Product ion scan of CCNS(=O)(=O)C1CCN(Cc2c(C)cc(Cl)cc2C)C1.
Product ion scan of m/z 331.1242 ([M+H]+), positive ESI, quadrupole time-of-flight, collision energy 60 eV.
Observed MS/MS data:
**Small (up to 5%)** 102.047 [C8H6+] 103.055 [C8H7+] 138.023 [C8H7Cl+]
**Medium (5 to 30%)** 118.078 [C9H10+] 125.015 [C7H6Cl+]
**Large (over 30%)** 91.055 [C7H7+] 115.055 [C9H7+] 117.070 [C9H9+] 153.047 [C9H10Cl+]
CCS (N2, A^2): 177.2
